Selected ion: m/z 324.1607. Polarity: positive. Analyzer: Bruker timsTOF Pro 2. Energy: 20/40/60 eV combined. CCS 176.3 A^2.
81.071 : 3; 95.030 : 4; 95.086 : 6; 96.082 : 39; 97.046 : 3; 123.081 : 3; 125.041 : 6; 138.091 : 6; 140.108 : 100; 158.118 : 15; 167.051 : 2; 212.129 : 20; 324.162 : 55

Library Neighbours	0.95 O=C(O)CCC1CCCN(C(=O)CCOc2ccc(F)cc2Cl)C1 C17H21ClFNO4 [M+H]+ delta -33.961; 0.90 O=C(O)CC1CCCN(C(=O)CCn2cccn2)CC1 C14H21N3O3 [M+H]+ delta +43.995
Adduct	[M+H]+
Neutral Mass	323.1533
Formula	C17H22FNO4
Rdbe	7
Smiles	O=C(O)CCC1CCCN(C(=O)CCOc2ccc(F)cc2)C1
